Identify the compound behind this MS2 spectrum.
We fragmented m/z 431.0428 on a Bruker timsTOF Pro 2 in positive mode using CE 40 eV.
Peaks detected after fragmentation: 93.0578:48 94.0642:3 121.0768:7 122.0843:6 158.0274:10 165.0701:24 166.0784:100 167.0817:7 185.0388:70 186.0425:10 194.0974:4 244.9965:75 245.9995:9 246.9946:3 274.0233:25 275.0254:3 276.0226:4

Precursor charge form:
[M+H]+
Provide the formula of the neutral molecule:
C20H19BrN2O2S
Any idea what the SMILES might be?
Cc1ccc(S(=O)(=O)N(C)C(c2ccccc2)c2ccccc2Br)cn1
What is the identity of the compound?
N-[(2-bromophenyl)(phenyl)methyl]-N,6-dimethylpyridine-3-sulfonamide
